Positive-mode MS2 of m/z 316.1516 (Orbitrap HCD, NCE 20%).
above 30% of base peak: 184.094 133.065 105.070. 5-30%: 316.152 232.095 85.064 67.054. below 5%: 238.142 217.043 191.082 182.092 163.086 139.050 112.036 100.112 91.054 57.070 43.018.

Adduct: [M+H]+
Formula: C16H20F3NO2
Smiles: O=C(CCc1ccccc1)N(CC(F)(F)F)C1CCOCC1
